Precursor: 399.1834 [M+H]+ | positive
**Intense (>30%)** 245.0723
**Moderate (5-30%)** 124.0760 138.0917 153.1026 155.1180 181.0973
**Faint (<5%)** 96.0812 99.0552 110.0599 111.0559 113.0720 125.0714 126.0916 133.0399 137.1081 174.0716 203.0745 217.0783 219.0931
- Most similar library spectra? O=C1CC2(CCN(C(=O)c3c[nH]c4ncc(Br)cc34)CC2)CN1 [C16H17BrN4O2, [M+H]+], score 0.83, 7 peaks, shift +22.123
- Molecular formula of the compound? C21H23FN4O3
- Exercise: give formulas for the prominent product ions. 245.0723 C13H10FN2O2+; 181.0973 C9H13N2O2+; 155.1180 C8H15N2O+; 153.1026 C8H13N2O+; 124.0760 C7H10NO+
- Neutral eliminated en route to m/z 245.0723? C8H14N2O
- Output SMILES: CN1CC2C(CCCN2C(=O)NCc2ccnc(Oc3ccc(F)cc3)c2)C1=O
- Instrument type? Bruker timsTOF Pro 2
- CE: 40 eV
- Collision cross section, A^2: 195.6
